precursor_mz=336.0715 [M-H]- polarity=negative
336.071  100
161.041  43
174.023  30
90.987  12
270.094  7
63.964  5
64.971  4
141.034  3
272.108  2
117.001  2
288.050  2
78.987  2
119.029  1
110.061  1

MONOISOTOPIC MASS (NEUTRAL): 337.0784. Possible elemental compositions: C16H16FNO4S (+1.1 ppm), C12H21ClN3O2PS (+2.1 ppm), C17H9F2N5O (+3.7 ppm), C8H15ClF3N5O4 (+6.9 ppm), C13H18Cl2FN3O2 (+8.2 ppm); 82 CHNOPSFCl formulas within 10 ppm. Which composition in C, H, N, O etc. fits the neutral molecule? C16H16FNO4S. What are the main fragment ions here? 270.094 C16H13FNO2-, 174.023 C6H8NO3S-, 161.041 C10H6FO-, 90.987 C2H3O2S-, 63.964 O2S-. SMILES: O=C(NCC1CCS(=O)(=O)C1)c1ccc(-c2ccc(F)cc2)o1. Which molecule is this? N-[(1,1-dioxo-1lambda6-thiolan-3-yl)methyl]-5-(4-fluorophenyl)furan-2-carboxamide. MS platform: Bruker timsTOF Pro 2. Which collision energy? stepped 20/40/60 eV. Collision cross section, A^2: 181.5.
